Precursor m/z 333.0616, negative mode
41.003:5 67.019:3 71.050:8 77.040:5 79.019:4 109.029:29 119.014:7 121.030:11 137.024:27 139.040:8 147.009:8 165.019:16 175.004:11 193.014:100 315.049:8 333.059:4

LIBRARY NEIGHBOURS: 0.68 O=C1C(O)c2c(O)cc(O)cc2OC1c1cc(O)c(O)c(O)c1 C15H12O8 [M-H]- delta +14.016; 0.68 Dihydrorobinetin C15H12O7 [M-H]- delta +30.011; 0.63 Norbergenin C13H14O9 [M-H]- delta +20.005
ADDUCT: [M-H]-
NEUTRAL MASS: 334.0689
FORMULA: C16H14O8
FRAGMENTS: 193.014 C9H5O5-, 175.004 C9H3O4-, 165.019 C8H5O4-, 137.024 C7H5O3-, 109.029 C6H5O2-
CLASS: Flavans
NP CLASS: Shikimates and Phenylpropanoids > Flavonoids
NAME: Cedrin
SMILES: Cc1c(O)cc2c(c1O)C(=O)C(O)C(c1cc(O)c(O)c(O)c1)O2
INSTRUMENT: Orbitrap ID-X, MSn scans merged into one pseudo-MS2
COLLISION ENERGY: NCE 15/20/40/60 merged
